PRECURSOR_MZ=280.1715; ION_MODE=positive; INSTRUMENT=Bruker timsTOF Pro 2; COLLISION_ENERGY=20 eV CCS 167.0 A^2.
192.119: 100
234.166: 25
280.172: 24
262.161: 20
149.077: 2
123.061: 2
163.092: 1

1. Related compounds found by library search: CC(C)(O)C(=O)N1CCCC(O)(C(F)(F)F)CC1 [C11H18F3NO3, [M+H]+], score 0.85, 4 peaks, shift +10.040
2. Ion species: [M+H]+
3. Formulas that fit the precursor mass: C16H22FNO2 (+2.7 ppm), C16H25NOS (-5.2 ppm), C11H23ClFN5 (+5.8 ppm), C11H25N3O3S (+9.2 ppm), C13H26FNO2S (-9.3 ppm); 10 CHNOPSFCl formulas within 10 ppm
4. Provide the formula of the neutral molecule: C16H22FNO2
5. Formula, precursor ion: C16H23FNO2+
6. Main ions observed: 262.161 C16H21FNO+, 234.166 C15H21FN+, 192.119 C12H15FN+
7. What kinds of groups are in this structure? amide, alcohol, benzene ring, aryl fluoride
8. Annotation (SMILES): CC(C)(O)C(=O)N1CCCC(c2ccc(F)cc2)CC1
